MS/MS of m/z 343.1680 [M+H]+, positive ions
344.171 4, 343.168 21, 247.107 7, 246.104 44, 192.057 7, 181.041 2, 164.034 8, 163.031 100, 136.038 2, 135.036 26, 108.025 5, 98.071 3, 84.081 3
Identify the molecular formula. C17H19FN6O
Interpreted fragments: 246.104 C13H13FN3O+; 163.031 C8H4FN2O+; 135.036 C7H4FN2+
Informative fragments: 84.081 = tetrahydropyridinium (piperidine type)
SMILES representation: Cc1nc(C)n(C2CCCN(C(=O)c3cc(F)cc4[nH]cnc34)C2)n1
Instrument: Bruker timsTOF Pro 2
CE: stepped 20/40/60 eV
Collision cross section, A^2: 176.5
